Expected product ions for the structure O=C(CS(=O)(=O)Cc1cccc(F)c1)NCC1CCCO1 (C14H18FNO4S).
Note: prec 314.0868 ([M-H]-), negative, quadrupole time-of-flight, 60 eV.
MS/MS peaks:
big peaks | 63.963 [O2S-]
mid-size peaks | 76.031 [C6H4-]; 77.978 [CH2O2S-]; 77.981; 108.038 [C7H5F-]; 109.045 [C7H6F-]; 172.000 [C7H5FO2S-]
small peaks | 123.062
CCS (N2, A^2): 170.7
